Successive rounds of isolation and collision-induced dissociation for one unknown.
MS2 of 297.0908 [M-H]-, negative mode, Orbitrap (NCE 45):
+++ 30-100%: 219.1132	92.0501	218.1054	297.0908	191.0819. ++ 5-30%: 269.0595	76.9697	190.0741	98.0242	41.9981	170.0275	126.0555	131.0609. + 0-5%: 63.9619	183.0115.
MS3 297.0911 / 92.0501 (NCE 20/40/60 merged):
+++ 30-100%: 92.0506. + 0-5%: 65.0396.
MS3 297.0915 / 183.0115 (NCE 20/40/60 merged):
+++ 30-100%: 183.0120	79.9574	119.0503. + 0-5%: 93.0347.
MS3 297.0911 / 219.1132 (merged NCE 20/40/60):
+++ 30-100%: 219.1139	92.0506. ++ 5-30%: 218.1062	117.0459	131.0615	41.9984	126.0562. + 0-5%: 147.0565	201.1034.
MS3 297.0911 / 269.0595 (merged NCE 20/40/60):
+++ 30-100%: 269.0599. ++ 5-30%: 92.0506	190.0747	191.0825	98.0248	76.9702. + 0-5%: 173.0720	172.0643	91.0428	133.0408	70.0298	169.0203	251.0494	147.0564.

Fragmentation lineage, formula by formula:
C13H17N2O4S-, minus C7H11NO4S gives C6H6N-
C13H17N2O4S-, minus C5H10N2O gives C8H7O3S-
C13H17N2O4S-, minus CH2O2S gives C12H15N2O2-
C13H17N2O4S-, minus C2H4 gives C11H13N2O4S-
{"formula": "C13H18N2O4S", "smiles": "CS(=O)(=O)Nc1ccc(C(=O)NCC2(O)CCC2)cc1"}
